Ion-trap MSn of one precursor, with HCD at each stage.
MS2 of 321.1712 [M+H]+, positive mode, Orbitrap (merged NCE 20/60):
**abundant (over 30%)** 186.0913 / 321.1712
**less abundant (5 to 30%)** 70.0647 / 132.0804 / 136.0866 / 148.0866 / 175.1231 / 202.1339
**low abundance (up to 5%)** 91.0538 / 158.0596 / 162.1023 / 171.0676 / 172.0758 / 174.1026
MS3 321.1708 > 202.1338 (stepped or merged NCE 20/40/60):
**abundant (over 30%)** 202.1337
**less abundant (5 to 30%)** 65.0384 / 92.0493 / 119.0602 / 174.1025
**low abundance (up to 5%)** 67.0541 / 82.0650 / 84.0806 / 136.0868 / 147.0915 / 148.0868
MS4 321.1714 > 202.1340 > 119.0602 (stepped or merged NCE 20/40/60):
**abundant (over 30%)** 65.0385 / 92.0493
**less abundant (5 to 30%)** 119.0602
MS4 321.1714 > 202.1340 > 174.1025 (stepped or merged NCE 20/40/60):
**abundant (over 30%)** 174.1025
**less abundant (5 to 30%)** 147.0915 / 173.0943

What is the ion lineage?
C19H21N4O+ -(C7H5NO)-> C12H16N3+ -(C5H9N)-> C7H7N2+
C19H21N4O+ -(C7H5NO)-> C12H16N3+ -(C2H4)-> C10H12N3+
Formula	C19H20N4O
Smiles	c1ccc2oc(C3CCCN(c4ncnc5c4CCC5)C3)nc2c1
